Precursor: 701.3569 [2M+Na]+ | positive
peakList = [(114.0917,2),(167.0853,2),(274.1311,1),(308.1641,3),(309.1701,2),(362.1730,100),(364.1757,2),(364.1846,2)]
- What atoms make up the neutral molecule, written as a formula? C21H25NO3
- Detected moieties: amide, alcohol, methoxy, benzene ring, piperidine
- Canonical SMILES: COC1(CO)CCN(C(=O)C(c2ccccc2)c2ccccc2)CC1
- Instrument: Bruker timsTOF Pro 2
- CE: 60 eV
- CCS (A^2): 269.9
